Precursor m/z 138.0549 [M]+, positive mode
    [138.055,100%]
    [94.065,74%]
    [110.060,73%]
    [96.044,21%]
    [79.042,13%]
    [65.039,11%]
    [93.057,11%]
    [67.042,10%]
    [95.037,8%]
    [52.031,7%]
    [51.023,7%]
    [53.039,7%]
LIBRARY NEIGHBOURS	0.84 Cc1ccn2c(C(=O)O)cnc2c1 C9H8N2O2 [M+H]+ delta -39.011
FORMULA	C7H8NO2+
FRAGMENTS	110.060 C6H8NO+; 96.044 C5H6NO+; 94.065 C6H8N+; 93.057 C6H7N+; 79.042 C5H5N+
CLASS	Pyridinecarboxylic acids and derivatives
NP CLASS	Alkaloids; Nicotinic acid alkaloids
NAME	Trigonelline
SMILES	C[n+]1cccc(C(=O)O)c1
INSTRUMENT	Orbitrap ID-X, MSn scans merged into one pseudo-MS2
COLLISION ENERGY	merged NCE 20/40/45/60
